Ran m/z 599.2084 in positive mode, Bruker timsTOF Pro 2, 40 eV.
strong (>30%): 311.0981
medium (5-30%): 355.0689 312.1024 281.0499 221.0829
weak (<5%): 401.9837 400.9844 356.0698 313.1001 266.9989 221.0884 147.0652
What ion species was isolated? [2M+Na]+. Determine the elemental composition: C13H15F3N2O2. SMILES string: COc1ccc(CNC(=O)NC2CC2)c(C(F)(F)F)c1.
